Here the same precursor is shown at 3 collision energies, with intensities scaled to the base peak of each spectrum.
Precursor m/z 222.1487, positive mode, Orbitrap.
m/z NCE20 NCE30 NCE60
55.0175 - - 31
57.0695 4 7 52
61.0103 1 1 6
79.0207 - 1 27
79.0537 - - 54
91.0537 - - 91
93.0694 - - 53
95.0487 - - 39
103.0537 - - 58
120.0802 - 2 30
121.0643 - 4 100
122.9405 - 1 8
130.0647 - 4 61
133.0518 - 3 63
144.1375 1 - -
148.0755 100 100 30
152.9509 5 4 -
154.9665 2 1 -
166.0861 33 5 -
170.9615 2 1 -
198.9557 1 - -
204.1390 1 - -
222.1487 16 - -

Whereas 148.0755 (C9H10NO+) is the most intense fragment under gentle conditions, 121.0643 (C8H9O+) prevails under harsh ones.
Adduct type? [M+H-H2O]+. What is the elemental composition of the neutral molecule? C13H21NO3. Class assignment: Benzene and substituted derivatives / Benzyl alcohols. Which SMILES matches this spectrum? CC(C)(C)NCC(O)c1ccc(O)c(CO)c1. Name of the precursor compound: Salbutamol.
